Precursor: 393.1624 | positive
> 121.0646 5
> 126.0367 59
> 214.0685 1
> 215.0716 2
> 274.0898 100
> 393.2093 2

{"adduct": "[M+H]+", "formula": "C23H24N2O2S", "precursor_ion": "C23H25N2O2S+", "diagnostic_ions": "121.0646 = methoxybenzyl", "groups": "amide; methoxy; aniline nitrogen; benzene ring; thiophene", "smiles": "COc1ccc(CC(=O)NCC(c2cccs2)N2CCc3ccccc32)cc1", "instrument": "Orbitrap ID-X", "collision_energy": "20% (normalized)"}
